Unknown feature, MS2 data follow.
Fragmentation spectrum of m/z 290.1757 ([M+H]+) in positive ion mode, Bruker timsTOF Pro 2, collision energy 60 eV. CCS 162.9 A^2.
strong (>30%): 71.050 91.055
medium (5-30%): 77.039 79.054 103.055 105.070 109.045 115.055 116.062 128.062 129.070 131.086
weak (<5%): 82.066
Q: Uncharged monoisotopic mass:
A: 289.1678
Q: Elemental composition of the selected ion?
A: C17H24NO3+
Q: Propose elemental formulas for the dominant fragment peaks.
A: 131.086 C10H11+; 116.062 C9H8+; 105.070 C8H9+; 91.055 C7H7+; 71.050 C4H7O+
Q: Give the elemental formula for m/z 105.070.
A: C8H9+
Q: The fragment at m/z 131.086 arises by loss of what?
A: C7H13NO3
Q: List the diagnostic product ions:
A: 91.055 = benzyl/tropylium; 77.039 = phenyl
Q: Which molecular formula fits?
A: C17H23NO3
Q: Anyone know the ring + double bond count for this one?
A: 7
Q: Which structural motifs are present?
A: amide, benzene ring, morpholine
Q: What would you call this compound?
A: 4-(oxolane-2-carbonyl)-2-(2-phenylethyl)morpholine
Q: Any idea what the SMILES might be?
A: O=C(C1CCCO1)N1CCOC(CCc2ccccc2)C1
